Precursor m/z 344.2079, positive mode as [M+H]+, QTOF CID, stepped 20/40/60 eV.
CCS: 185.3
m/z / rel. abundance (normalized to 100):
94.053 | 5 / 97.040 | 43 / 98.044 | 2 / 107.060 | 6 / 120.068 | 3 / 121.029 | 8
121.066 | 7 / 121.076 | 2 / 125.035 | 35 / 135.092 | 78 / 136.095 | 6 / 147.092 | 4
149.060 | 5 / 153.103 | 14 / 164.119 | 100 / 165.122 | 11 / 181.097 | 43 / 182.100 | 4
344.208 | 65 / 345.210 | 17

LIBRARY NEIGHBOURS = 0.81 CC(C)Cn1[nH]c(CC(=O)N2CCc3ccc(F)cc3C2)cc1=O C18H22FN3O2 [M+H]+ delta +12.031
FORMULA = C18H25N5O2
FRAGMENTS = 181.097 C9H13N2O2+, 164.119 C9H14N3+, 153.103 C8H13N2O+, 135.092 C8H11N2+, 125.035 C5H5N2O2+, 107.060 C6H7N2+, 97.040 C4H5N2O+, 94.053 C5H6N2+
NAME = 2-(2-methylpropyl)-5-{2-oxo-2-[3-(pyrimidin-2-yl)piperidin-1-yl]ethyl}-2,3-dihydro-1H-pyrazol-3-one
SMILES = c1ccnc(C2CCCN(C(=O)Cc3cc(=O)n(CC(C)C)[nH]3)C2)n1
